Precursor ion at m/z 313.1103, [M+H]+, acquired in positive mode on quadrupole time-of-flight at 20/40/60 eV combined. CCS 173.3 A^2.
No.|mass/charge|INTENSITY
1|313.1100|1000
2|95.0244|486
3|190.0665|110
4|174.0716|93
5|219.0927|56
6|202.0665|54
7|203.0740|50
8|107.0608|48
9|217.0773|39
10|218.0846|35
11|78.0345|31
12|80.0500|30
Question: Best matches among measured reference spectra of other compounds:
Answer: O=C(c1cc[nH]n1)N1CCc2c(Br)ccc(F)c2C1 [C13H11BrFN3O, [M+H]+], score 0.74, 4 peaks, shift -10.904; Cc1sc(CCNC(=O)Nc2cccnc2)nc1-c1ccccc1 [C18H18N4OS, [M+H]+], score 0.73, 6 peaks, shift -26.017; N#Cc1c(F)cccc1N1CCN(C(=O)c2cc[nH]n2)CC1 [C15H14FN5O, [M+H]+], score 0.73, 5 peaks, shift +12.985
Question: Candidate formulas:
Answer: C16H13FN4O2 (+2.5 ppm), C8H17FN6O4S (+4.6 ppm), C19H12N4O (+6.1 ppm), C13H23ClFO3P (-8.7 ppm), C10H18ClFN4O4 (+9.5 ppm); 50 CHNOPSFCl formulas within 10 ppm
Question: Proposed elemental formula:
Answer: C16H13FN4O2
Question: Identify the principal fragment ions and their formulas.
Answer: 219.0927 C12H12FN2O+, 218.0846 C12H11FN2O+, 217.0773 C12H10FN2O+, 202.0665 C12H9FNO+, 190.0665 C11H9FNO+, 174.0716 C11H9FN+, 107.0608 C6H7N2+, 95.0244 C4H3N2O+
Question: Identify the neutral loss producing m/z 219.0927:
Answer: C4H2N2O
Question: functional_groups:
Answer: amide; benzene ring; pyridine; pyrazole; aryl fluoride
Question: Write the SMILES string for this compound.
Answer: O=C(NCc1ccnc(Oc2ccc(F)cc2)c1)c1cn[nH]c1
